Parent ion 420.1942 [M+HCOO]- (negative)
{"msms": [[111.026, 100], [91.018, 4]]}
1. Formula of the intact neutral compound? C20H26FN3O3
2. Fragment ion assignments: 111.026 C6H4FO-; 91.018 C6H3O-
3. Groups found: amide; benzene ring; pyrazole; aryl fluoride
4. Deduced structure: c1cnn(C(C)C)c1C1OCCC1C(=O)NCC(C)Oc1ccccc1F
5. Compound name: (2S,3S)-N-[2-(2-fluorophenoxy)propyl]-2-[1-(propan-2-yl)-1H-pyrazol-5-yl]oxolane-3-carboxamide
6. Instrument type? Bruker timsTOF Pro 2
7. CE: 60 eV
8. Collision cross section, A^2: 202.8
